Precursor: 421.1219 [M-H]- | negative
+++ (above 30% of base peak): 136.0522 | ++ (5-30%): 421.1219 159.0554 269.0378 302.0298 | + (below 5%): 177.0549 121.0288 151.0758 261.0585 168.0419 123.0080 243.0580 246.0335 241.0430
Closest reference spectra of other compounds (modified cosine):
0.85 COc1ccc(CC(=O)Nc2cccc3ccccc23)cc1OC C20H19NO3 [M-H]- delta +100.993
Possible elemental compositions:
C23H22N2O4S (-2.0 ppm), C22H25F2O2PS (+2.6 ppm), C19H15F5N6 (+3.2 ppm), C17H28Cl2N4O2S (-4.3 ppm); 115 CHNOPSFCl formulas within 5 ppm
Suggest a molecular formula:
C23H22N2O4S
Label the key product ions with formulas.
269.0378 C14H9N2O2S-, 159.0554 C9H7N2O-, 136.0522 C8H8O2-
Q: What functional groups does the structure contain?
amide, methoxy, benzene ring, thiophene
Structure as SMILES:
COc1ccc(CC(=O)Nc2ccc3c(c2)N(C(=O)c2cccs2)CC3)cc1OC
Instrument:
Orbitrap ID-X
Energy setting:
NCE 30
